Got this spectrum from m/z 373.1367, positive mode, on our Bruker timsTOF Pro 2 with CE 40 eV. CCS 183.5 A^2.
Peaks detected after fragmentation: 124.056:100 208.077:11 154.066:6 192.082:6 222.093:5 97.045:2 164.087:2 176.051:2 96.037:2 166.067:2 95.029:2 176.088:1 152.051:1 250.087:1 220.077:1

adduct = [M+H]+
neutral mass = 372.1285
precursor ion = C20H19F2N2O3+
fragments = 222.093 C12H13FNO2+, 208.077 C11H11FNO2+, 192.082 C11H11FNO+, 154.066 C8H9FNO+, 124.056 C7H7FN+
formula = C20H18F2N2O3
rdbe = 12
groups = amide; lactam; benzene ring; aryl fluoride
smiles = Fc1cccc(N2CC(C(=O)N3CCOc4cccc(F)c43)CCC2=O)c1
